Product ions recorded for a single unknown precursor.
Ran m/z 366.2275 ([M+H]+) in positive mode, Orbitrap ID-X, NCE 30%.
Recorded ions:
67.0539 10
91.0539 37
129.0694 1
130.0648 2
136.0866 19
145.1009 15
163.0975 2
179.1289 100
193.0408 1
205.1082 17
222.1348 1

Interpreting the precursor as [M+H]+ gives M = 366.2275 - 1.0073, i.e. 365.2202 Da.
Within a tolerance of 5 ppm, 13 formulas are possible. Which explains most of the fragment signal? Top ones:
C20H31NO5 0.0 ppm, 31%
C16H27F4N5 -0.1 ppm, 81%
C21H35NS2 -2.4 ppm, 40%
C21H27N5O -3.7 ppm, 99%
Record: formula C21H27N5O; mass accuracy -3.7 ppm; RDBE 11; chosen by fragment support.
Identify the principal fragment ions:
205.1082 C10H13N4O+, loss of C11H15N
179.1289 C9H15N4+, loss of C12H13NO
145.1009 C11H13+, loss of C10H15N5O
136.0866 C7H10N3+, loss of C14H18N2O
91.0539 C7H7+, loss of C14H21N5O; benzyl/tropylium
67.0539 C5H7+, loss of C16H21N5O
Record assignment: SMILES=N(C(=O)N1CCN(c2nccnc2C)CC1)C(CCC=C)c1ccccc1; formula=C21H27N5O
